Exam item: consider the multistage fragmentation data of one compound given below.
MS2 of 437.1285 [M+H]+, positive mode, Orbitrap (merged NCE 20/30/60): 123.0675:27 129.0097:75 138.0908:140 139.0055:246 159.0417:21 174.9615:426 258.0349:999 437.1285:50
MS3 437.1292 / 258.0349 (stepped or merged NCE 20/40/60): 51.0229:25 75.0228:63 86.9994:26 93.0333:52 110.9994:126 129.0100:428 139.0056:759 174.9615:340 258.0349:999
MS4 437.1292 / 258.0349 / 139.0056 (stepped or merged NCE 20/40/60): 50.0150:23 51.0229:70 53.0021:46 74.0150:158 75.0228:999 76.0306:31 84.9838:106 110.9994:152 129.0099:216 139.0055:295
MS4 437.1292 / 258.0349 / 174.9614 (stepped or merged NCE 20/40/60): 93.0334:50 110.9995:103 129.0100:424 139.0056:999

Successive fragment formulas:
C21H26ClN2O4S+, minus C10H13NO2 gives C11H13ClNO2S+, minus C5H9N gives C6H4ClO2S+
Candidate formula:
C21H25ClN2O4S
SMILES:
COc1ccc(C)cc1NC(=O)CC1CCCCN1S(=O)(=O)c1ccc(Cl)cc1
